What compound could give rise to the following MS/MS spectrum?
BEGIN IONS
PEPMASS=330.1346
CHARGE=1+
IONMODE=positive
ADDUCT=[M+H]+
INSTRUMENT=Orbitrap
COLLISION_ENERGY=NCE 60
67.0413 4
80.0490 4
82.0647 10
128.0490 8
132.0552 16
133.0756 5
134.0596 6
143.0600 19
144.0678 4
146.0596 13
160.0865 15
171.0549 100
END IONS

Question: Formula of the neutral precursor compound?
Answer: C19H15N5O
Question: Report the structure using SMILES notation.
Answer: O=C(Nc1cccc2ncccc12)c1ccc2nc(C3CC3)cn2n1
